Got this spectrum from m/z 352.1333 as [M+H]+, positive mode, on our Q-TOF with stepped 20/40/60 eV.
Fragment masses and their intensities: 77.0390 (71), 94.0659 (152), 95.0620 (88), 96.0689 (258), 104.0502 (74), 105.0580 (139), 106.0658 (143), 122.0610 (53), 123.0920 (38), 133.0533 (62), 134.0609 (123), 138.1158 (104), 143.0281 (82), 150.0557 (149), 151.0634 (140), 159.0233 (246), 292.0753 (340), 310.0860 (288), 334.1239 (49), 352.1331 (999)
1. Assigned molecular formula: C16H21N3O4S
2. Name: 3-[3,5-dimethyl-1-(propan-2-yl)-1H-pyrazole-4-sulfonamido]-2-methylbenzoic acid
3. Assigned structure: c1ccc(C(=O)O)c(C)c1NS(=O)(=O)c1c(C)nn(C(C)C)c1C
